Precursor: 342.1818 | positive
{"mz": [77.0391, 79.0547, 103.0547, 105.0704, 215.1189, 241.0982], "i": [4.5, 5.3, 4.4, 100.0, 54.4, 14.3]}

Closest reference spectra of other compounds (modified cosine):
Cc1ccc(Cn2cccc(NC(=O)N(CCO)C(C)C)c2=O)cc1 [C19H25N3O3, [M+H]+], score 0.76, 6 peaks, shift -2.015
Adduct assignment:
[M+H]+
Give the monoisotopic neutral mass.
341.1739
Molecular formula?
C19H23N3O3
Formula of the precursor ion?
C19H24N3O3+
Interpreted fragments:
241.0982 C14H13N2O2+, 215.1189 C13H15N2O+, 105.0704 C8H9+, 79.0547 C6H7+, 77.0391 C6H5+
Which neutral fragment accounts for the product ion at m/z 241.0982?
C5H11NO
Diagnostic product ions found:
77.0391 = phenyl
Structure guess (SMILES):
Cc1ccc(Cn2cccc(NC(=O)NC3CCOC3C)c2=O)cc1
Name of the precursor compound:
3-(2-methyloxolan-3-yl)-1-{1-[(4-methylphenyl)methyl]-2-oxo-1,2-dihydropyridin-3-yl}urea
MS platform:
Bruker timsTOF Pro 2
Energy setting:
20/40/60 eV combined
Collision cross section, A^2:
185.3
